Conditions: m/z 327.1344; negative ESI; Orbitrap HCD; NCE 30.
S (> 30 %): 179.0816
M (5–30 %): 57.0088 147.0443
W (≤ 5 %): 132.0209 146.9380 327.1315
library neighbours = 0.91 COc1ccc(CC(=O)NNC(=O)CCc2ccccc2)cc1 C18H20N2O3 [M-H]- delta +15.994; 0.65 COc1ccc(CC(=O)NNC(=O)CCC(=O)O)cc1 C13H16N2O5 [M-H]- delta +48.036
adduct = [M-H]-
formula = C18H20N2O4
smiles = COc1ccc(CC(=O)NNC(=O)Cc2ccc(OC)cc2)cc1
name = 2-(4-methoxyphenyl)-N'-[(4-methoxyphenyl)acetyl]acetohydrazide
